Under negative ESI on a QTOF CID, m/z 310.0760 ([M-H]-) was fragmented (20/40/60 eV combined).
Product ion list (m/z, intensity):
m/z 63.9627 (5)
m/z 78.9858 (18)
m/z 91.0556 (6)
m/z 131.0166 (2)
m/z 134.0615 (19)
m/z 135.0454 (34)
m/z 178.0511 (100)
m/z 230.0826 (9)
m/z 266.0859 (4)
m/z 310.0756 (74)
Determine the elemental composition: C14H17NO5S
Propose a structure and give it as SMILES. OC(=O)c1cccc(CC(=O)NC2(C)CCS(=O)(=O)C2)c1
